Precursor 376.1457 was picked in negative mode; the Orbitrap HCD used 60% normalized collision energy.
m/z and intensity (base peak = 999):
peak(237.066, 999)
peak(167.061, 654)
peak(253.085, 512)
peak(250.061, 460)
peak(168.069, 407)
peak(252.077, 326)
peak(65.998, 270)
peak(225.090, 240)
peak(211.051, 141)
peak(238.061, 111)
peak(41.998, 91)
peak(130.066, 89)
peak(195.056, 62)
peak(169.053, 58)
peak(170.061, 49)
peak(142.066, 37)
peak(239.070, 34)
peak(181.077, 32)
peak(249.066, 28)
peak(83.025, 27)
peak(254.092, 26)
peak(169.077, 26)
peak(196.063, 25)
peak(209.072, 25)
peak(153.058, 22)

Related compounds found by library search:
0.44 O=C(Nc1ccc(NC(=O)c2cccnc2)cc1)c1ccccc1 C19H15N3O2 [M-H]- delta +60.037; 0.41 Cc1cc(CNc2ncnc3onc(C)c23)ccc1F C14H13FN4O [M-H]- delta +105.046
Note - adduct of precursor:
[M-H]-
Theoretical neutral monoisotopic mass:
377.1540
Possible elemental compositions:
C22H20FN3O2 (-2.6 ppm), C15H25FN3O5P (+3.7 ppm), C14H27ClF3N3OS (+3.8 ppm), C18H16FN9 (+4.5 ppm); 49 CHNOPSFCl formulas within 5 ppm
Formula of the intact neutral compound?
C22H20FN3O2
Top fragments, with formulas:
253.085 C14H11N3O2-; 237.066 C14H9N2O2-; 167.061 C11H7N2-
Characteristic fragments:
41.998 = cyanate
Name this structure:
IM-12
Write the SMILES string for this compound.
Cc1[nH]c2ccccc2c1C1=C(NCCc2ccc(F)cc2)C(=O)N(C)C1=O
